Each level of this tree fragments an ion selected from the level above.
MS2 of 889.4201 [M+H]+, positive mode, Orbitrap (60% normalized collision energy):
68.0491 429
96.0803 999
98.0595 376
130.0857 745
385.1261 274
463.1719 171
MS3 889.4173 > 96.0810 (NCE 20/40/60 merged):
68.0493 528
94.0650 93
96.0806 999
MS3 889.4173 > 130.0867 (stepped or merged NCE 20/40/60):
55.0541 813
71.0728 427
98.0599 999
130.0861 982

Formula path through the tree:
C49H55F2N8O6+ -(C43H45F2N7O6)-> C6H10N+
C49H55F2N8O6+ -(C43H43F2N7O4)-> C6H12NO2+
- Which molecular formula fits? C49H54F2N8O6
- Structure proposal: COC(=O)NC(C(=O)N1CC2(CC2)CC1c1ncc(-c2ccc3c(c2)C(F)(F)c2cc(-c4ccc5nc(C6C7CCC(C7)N6C(=O)C(NC(=O)OC)C(C)C)[nH]c5c4)ccc2-3)[nH]1)C(C)C
- Putative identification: Ledipasvir
